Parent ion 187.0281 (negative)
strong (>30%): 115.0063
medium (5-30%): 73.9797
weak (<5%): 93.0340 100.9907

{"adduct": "[M-H]-", "neutral_mass": "188.0353", "formula": "C7H9ClN2O2", "groups": "carboxylic acid; pyrazole; aryl chloride", "smiles": "CCn1ncc(Cl)c1CC(=O)O", "instrument": "Orbitrap ID-X", "collision_energy": "NCE 60%"}
